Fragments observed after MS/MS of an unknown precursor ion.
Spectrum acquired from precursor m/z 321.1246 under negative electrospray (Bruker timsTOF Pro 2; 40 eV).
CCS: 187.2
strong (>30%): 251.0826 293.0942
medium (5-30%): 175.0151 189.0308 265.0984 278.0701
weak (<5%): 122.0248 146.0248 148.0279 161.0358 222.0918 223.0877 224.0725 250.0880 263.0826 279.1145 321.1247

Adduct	[M-H]-
Formula	C19H18N2O3
Smiles	O=C1COc2cc(NC(=O)c3ccc(C4CCC4)cc3)ccc2N1
